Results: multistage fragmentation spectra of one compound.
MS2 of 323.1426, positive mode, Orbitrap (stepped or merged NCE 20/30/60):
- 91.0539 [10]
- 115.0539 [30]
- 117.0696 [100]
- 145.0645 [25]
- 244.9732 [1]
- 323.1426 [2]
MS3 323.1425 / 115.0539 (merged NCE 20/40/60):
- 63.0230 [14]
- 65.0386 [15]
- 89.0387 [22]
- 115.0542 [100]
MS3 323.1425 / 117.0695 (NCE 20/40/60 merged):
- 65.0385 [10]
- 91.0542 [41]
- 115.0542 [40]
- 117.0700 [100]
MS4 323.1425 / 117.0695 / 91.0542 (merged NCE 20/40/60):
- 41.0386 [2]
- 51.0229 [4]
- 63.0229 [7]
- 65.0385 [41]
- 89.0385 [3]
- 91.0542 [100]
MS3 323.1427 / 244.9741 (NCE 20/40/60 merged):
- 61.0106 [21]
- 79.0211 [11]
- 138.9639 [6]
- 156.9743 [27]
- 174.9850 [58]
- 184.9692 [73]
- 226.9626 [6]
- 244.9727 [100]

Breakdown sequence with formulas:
C16H23N2O3S+, minus C7H16N2O3S gives C9H7+
C16H23N2O3S+, minus C7H14N2O3S gives C9H9+, minus C2H2 gives C7H7+
{"adduct": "[M+H]+", "formula": "C16H22N2O3S", "smiles": "c1ccccc1C1(C(=O)N2CCN(S(=O)(=O)CC)CC2)CC1"}
